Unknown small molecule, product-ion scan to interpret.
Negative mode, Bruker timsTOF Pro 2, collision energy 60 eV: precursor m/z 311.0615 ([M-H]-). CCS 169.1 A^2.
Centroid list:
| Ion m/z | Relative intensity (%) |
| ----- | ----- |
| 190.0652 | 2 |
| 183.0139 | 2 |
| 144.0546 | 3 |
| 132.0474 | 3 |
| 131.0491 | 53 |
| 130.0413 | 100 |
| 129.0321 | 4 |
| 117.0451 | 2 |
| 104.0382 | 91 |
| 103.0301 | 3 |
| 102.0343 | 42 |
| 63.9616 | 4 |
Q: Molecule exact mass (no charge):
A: 312.0681
Q: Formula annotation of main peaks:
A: 130.0413 C7H4N3-; 102.0343 C7H4N-; 63.9616 O2S-
Q: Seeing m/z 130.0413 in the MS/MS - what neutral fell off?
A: C8H7NO2S
Q: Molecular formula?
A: C15H12N4O2S
Q: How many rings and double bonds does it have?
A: 12
Q: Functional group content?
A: aniline nitrogen; nitrile; sulfonamide; benzene ring; pyrazole
Q: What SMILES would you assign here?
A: N#Cc1ccccc1CS(=O)(=O)Nc1ccc2[nH]ncc2c1
Q: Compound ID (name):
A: 1-(2-cyanophenyl)-N-(1H-indazol-5-yl)methanesulfonamide
